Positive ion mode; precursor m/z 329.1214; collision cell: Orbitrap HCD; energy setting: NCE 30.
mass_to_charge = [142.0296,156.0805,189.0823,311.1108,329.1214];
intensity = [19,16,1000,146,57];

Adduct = [M+H]+
Candidate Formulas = C11H19ClF6N2 (+0.1 ppm), C16H21FO4S (-1.0 ppm), C17H14F2N4O (+1.7 ppm), C10H22FN4O3PS (+2.1 ppm), C10H25N4O2PS2 (-4.7 ppm); 28 CHNOPSFCl formulas within 5 ppm
Formula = C17H14F2N4O
Precursor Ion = C17H15F2N4O+
Rdbe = 12
Groups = amide, benzene ring, pyridine, pyrazole, aryl fluoride
Smiles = O=C(NCCc1ccn(-c2ccc(F)cc2)n1)c1ccc(F)cn1
